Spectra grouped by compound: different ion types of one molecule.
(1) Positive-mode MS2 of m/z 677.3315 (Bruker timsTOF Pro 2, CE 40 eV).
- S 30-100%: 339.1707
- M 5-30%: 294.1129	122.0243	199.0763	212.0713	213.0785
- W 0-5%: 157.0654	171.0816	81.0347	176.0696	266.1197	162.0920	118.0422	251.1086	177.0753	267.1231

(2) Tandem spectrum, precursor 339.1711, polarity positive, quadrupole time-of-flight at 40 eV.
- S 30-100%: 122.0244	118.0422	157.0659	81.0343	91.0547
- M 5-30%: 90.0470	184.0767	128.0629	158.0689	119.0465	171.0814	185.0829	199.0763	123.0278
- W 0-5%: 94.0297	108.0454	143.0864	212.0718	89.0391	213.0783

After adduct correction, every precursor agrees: 338.1621 from 677.3315 as [2M+H]+, 338.1638 from 339.1711 as [M+H]+.
formula	C20H22N2O3
fragments	from the [M+H]+ precursor, 122.0244 C6H4NO2+, 118.0422 C8H6O+, 91.0547 C7H7+, 90.0470 C7H6+, 81.0343 C5H5O+
smiles	CN(C)Cc1ccc(C(=O)N(Cc2ccco2)Cc2ccco2)cc1
